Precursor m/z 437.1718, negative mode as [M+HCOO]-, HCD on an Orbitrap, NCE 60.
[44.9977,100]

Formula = C23H24N2O4
Groups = amide; benzene ring
Smiles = C(=O)(c1cccc(C(N)=O)c1)N1Cc2cc3c(cc2C2(CCCC2)C1)OCCO3
Name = 3-({3,6,7,8-tetrahydro-2H-spiro[[1,4]dioxino[2,3-g]isoquinoline-9,1'-cyclopentan]-7-yl}carbonyl)benzamide
